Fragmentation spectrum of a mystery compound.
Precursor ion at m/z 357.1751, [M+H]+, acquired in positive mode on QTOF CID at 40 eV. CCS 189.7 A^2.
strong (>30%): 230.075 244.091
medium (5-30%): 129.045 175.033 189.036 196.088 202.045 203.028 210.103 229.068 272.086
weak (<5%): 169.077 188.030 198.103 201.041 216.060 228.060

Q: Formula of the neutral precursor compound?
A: C19H24N4OS
Q: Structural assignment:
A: CC1CC(NC(=O)CSc2nc3ccccc3nc2N2CCCC2)C1
